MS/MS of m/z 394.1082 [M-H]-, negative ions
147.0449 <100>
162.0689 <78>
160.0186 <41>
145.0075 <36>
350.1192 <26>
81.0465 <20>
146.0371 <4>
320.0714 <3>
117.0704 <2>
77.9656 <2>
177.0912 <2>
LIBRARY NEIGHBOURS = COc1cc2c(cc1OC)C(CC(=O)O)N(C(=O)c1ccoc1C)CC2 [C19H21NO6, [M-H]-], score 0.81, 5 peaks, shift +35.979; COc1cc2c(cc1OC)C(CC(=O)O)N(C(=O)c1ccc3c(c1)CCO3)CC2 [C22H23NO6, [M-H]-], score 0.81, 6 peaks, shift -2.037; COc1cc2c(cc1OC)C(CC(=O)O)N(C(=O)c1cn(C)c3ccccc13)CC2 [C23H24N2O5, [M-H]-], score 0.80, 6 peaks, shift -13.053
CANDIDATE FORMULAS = C17H21N3O6S (+0.9 ppm), C10H27ClN5O5PS (-1.1 ppm), C12H22ClN7O4S (+3.1 ppm), C18H19F6NS (+3.1 ppm), C10H15F6N7O3 (+3.6 ppm); 149 CHNOPSFCl formulas within 10 ppm
FORMULA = C17H21N3O6S
FRAGMENTS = 350.1192 C16H20N3O4S-, 160.0186 C4H6N3O2S-, 147.0449 C9H7O2-, 145.0075 C4H5N2O2S-, 81.0465 C4H5N2-
SMILES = COc1cc2c(cc1OC)C(CC(=O)O)N(S(=O)(=O)c1ccnn1C)CC2
NAME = 2-{6,7-dimethoxy-2-[(1-methyl-1H-pyrazol-5-yl)sulfonyl]-1,2,3,4-tetrahydroisoquinolin-1-yl}acetic acid
INSTRUMENT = Bruker timsTOF Pro 2
COLLISION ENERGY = 40 eV
CCS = 191.9
